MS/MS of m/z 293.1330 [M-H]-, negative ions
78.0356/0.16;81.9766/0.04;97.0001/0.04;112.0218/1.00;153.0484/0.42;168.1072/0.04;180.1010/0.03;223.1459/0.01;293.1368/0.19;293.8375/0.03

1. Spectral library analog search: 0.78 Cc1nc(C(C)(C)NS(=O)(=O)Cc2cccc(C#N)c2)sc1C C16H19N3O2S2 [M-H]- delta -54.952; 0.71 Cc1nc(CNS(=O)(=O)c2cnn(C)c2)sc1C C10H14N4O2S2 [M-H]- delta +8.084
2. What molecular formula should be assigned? C15H22N2O2S
3. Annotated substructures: carboxylic acid, tertiary amine, pyrrolidine, thiazole
4. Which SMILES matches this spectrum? OC(=O)C1CN(Cc2nc(C)c(C)s2)CC12CCCC2
5. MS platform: Bruker timsTOF Pro 2
6. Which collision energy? 40 eV
7. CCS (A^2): 181.1
